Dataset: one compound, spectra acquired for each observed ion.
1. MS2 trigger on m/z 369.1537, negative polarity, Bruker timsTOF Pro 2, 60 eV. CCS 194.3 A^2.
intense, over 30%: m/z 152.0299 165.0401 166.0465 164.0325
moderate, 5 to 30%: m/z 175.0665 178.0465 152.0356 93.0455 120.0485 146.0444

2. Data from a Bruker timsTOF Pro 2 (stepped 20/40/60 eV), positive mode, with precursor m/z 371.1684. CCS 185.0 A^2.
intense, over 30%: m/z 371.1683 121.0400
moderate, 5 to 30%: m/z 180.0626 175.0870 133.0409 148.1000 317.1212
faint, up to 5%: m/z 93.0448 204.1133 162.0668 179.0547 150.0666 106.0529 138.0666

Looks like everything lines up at 370.1610 from 369.1537 as [M-H]-, 370.1611 from 371.1684 as [M+H]+ neutral.
FORMULA: C20H20F2N4O
FRAGMENTS: from the [M+H]+ precursor, 180.0626 C10H8F2N+; 175.0870 C10H11N2O+; 148.1000 C9H12N2+; 133.0409 C7H5N2O+; 121.0400 C6H5N2O+
SMILES: O=C(NCCc1c[nH]c2cc(F)cc(F)c12)c1ccc(NCC2CC2)nc1
